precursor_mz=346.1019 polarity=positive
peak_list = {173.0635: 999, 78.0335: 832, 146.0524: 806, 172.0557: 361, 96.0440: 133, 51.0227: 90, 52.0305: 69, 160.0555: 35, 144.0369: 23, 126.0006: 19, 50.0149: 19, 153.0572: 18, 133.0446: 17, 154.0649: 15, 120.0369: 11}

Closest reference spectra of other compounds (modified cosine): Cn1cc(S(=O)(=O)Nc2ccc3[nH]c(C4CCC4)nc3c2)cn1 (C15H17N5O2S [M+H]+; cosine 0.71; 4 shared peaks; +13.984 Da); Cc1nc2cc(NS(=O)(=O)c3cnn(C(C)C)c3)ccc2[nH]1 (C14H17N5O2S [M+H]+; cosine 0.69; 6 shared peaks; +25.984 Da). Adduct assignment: [M+H]+. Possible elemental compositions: C17H16FN3O2S (-0.3 ppm), C8H16F5N3O6 (-3.8 ppm), C10H13F2N9OS (+4.2 ppm); 42 CHNOPSFCl formulas within 5 ppm. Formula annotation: C17H16FN3O2S. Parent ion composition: C17H17FN3O2S+. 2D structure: CNCc1cc(-c2ccccc2F)n(S(=O)(=O)c2cccnc2)c1. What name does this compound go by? Vonoprazan. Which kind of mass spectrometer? Orbitrap ID-X. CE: NCE 60%.
